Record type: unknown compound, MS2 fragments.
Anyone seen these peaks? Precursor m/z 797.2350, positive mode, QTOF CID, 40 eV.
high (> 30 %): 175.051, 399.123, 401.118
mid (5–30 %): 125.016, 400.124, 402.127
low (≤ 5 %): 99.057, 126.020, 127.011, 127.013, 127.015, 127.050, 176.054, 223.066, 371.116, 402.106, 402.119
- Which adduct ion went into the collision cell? [2M+H]+
- What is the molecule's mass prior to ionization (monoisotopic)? 398.1146
- Telltale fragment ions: 125.016 = chlorobenzyl
- Molecular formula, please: C20H19ClN4O3
- Best-matching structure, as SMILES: Cn1c(=O)[nH]c2ccc(C(=O)N3CCN(Cc4ccc(Cl)cc4)C(=O)C3)cc21
